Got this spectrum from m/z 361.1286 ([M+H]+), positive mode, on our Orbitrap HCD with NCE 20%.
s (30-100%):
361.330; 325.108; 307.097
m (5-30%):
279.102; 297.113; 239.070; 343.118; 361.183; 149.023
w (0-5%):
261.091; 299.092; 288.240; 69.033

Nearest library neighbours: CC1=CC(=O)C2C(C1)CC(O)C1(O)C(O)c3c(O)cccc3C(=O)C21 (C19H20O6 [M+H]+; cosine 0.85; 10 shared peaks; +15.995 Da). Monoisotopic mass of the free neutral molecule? 360.1209. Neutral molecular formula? C19H20O7.
